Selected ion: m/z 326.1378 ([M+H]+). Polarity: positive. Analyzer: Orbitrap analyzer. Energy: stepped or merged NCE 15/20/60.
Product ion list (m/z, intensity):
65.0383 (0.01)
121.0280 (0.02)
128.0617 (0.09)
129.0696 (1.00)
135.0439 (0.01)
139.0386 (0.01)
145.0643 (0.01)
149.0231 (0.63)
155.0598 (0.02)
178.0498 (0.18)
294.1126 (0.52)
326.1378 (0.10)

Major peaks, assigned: 294.1126 C18H16NO3+; 178.0498 C9H8NO3+; 149.0231 C8H5O3+; 129.0696 C10H9+; 128.0617 C10H8+
Deduce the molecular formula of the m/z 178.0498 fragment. C9H8NO3+
What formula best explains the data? C19H19NO4
Present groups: amide, methoxy, benzene ring
What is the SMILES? COC1(CNC(=O)c2ccc3c(c2)OCO3)Cc2ccccc2C1
